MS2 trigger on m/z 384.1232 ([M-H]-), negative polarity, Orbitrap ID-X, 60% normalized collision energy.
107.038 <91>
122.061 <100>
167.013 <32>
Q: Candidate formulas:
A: C19H20ClN5O2 (-0.2 ppm), C16H23N3O6S (-0.7 ppm), C17H24FN3O2S2 (+2.8 ppm); 56 CHNOPSFCl formulas within 5 ppm
Q: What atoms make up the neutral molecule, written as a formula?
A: C19H20ClN5O2
Q: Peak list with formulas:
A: 167.013 C6H4ClN4-, 122.061 C7H8NO-
Q: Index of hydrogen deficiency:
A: 12
Q: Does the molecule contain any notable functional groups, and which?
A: amide; methoxy; benzene ring; pyridine; piperidine; aryl chloride
Q: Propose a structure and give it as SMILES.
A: COc1cccc(NC(=O)C2CCN(c3nnc4c(Cl)cccn34)CC2)c1
Q: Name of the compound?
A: 1-{8-CHLORO-[1,2,4]TRIAZOLO[4,3-A]PYRIDIN-3-YL}-N-(3-METHOXYPHENYL)PIPERIDINE-4-CARBOXAMIDE
